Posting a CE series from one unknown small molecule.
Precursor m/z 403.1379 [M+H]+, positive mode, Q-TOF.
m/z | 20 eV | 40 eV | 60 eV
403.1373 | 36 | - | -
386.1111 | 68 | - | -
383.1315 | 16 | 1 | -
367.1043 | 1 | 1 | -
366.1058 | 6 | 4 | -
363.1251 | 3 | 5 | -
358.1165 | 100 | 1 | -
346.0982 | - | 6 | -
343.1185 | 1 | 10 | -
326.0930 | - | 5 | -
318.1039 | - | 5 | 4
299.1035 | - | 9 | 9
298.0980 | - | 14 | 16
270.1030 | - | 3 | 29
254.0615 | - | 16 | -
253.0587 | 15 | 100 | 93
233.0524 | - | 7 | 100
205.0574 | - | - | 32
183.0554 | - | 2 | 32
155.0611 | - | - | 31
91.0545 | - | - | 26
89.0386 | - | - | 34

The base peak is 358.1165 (C19H15F3N3O+) when the collision energy is low and 233.0524 (C12H7F2N2O+) when it is high.
Question: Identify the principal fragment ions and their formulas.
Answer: 386.1111 C20H15F3N3O2+, 383.1315 C20H17F2N4O2+, 358.1165 C19H15F3N3O+, 343.1185 C20H15N4O2+, 298.0980 C19H12N3O+, 270.1030 C18H12N3+, 253.0587 C12H8F3N2O+, 233.0524 C12H7F2N2O+
Question: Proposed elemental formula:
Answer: C20H17F3N4O2
Question: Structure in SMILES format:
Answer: c1cc(NC(=O)c2cnn(-c3ccccc3C)c2C(F)(F)F)ccc1CC(N)=O
